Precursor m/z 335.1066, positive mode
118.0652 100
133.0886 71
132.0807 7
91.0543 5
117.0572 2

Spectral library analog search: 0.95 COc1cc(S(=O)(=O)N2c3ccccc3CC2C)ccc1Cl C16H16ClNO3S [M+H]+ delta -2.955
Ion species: [M+H]+
Candidate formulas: C16H18N2O4S (+1.8 ppm), C9H12F6N6O (+4.9 ppm), C11H24FO6PS (-6.6 ppm), C20H10N6 (+7.9 ppm), C9H23N2O7PS (+8.9 ppm); 88 CHNOPSFCl formulas within 10 ppm
Which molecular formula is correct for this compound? C16H18N2O4S
Assigned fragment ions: 133.0886 C9H11N+; 132.0807 C9H10N+; 118.0652 C8H8N+; 91.0543 C7H7+
Proposed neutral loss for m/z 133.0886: C7H8NO4S
Signature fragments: 91.0543 = benzyl/tropylium
Annotation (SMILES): c12ccccc1CC(C)N2S(=O)(=O)c1cc(C(=O)OC)n(C)c1
Instrument: Bruker timsTOF Pro 2
Energy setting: 20/40/60 eV combined
CCS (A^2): 170.8
